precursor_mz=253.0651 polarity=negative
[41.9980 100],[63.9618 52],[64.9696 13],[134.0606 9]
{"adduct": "[M-H]-", "neutral_mass": "254.0725", "formula": "C11H14N2O3S", "precursor_ion": "C11H13N2O3S-", "rdbe": "6", "smiles": "Cc1ccc(S(=O)(=O)NC2CC2)cc1C(N)=O", "instrument": "Orbitrap ID-X", "collision_energy": "60% (normalized)"}
